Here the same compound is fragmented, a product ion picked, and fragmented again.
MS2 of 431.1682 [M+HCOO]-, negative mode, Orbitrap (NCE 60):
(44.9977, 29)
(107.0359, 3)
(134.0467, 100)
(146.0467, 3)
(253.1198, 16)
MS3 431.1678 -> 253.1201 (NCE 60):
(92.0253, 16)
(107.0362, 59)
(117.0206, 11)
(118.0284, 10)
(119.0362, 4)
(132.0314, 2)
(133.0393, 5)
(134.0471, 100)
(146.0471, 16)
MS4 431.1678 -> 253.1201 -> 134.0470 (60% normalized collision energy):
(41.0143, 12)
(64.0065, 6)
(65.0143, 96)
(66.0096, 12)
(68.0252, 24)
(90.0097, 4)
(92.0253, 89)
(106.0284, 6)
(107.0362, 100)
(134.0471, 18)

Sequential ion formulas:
C19H23N6O6- -(C6H10O6)-> C13H13N6- -(C8H9N)-> C5H4N5-
FORMULA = C18H22N6O4
CLASS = Nucleosides, nucleotides, and analogues / Purine nucleosides
SMILES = Nc1ccc(CCNc2ncnc3c2ncn3C2OC(CO)C(O)C2O)cc1
NAME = APNEA
